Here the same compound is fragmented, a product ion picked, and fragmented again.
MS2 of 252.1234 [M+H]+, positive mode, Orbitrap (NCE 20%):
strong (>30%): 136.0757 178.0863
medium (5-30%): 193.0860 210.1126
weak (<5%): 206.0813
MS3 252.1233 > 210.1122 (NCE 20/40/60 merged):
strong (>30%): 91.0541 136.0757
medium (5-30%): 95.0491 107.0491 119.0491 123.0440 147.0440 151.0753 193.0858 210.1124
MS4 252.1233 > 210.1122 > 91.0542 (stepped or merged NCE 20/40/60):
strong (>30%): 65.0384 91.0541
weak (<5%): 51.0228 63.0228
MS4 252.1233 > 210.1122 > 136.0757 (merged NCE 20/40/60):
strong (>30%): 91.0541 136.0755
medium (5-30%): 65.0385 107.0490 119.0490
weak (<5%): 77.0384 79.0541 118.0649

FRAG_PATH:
C13H18NO4+ -(C2H2O)-> C11H16NO3+ -(C4H9NO3)-> C7H7+
C13H18NO4+ -(C2H2O)-> C11H16NO3+ -(C3H6O2)-> C8H10NO+
Formula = C13H17NO4
Class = Carboxylic acids and derivatives / Amino acids, peptides, and analogues
Smiles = CCOC(=O)C(Cc1ccc(O)cc1)NC(C)=O
